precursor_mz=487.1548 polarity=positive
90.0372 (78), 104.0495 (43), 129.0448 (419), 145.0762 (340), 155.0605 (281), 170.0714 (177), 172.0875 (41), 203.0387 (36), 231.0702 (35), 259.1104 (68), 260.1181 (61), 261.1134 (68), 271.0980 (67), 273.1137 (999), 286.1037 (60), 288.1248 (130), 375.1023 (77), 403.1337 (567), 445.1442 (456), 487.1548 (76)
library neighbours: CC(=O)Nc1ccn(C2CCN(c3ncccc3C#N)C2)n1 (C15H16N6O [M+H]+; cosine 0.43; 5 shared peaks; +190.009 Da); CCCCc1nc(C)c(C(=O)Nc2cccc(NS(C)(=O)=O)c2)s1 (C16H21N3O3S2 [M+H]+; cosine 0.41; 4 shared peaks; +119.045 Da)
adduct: [M+H]+
candidate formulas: C16H24FN10O3PS (0.0 ppm), C25H22N6O3S (+0.2 ppm), C20H32ClFO8S (-3.1 ppm), C23H27N4O4PS (-3.2 ppm), C27H22F4O4 (+4.3 ppm); 203 CHNOPSFCl formulas within 5 ppm
formula: C25H22N6O3S
fragments: 445.1442 C23H21N6O2S+; 403.1337 C21H19N6OS+; 145.0762 C9H9N2+
neutral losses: C2H2O (ketene) to 445.1442
smiles: CCSc1nnc2c(n1)OC(c1cn(C(C)=O)nc1-c1ccccc1)N(C(C)=O)c1ccccc1-2
instrument: Orbitrap ID-X, MSn scans merged into one pseudo-MS2
collision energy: merged NCE 20/30/40/60
